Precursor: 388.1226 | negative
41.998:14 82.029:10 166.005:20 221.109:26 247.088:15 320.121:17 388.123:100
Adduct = [M-H]-
Neutral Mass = 389.1306
Formula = C20H21ClFN3O2
Diagnostic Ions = 41.998 = cyanate
Smiles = O=C(NCc1ccc(Cl)cc1)NCC1CC(=O)N(Cc2ccc(F)cc2)C1
Instrument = Orbitrap ID-X
Collision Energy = NCE 20%
